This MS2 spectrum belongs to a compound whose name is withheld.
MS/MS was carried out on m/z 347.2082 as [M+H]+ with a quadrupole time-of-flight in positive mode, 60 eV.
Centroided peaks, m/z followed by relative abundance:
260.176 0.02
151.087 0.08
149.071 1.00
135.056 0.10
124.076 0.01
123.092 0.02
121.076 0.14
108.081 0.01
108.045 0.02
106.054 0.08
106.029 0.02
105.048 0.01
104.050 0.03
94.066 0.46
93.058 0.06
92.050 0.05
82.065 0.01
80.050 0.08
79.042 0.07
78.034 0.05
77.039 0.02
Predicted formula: C18H26N4O3. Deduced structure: CN(C)c1ccc(C(=O)N2CCC(C3CCC(C(N)=O)O3)CC2)cn1.
